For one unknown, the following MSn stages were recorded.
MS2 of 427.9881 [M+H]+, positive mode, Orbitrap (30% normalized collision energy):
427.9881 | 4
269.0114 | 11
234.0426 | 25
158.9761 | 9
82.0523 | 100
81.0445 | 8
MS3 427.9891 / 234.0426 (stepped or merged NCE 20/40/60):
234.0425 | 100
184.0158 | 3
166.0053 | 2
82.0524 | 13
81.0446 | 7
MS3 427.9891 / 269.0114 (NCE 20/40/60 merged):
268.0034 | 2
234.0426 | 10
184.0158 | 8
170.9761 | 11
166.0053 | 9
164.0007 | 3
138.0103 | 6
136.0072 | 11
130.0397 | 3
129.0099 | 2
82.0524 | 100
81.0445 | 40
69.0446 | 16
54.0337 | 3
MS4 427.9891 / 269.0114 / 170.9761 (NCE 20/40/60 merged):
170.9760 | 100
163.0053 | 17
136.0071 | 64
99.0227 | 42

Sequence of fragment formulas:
C18H14Cl4N3O+, minus C7H5Cl3 gives C11H9ClN3O+
C18H14Cl4N3O+, minus C7H5Cl2 gives C11H9Cl2N3O+, minus C3H4N3O gives C8H5Cl2+
Which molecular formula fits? C18H13Cl4N3O. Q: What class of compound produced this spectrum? Benzenoids > Benzene and substituted derivatives > Halobenzenes. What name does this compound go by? oxiconazole. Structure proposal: Clc1ccc(CON=C(Cn2ccnc2)c2ccc(Cl)cc2Cl)c(Cl)c1.
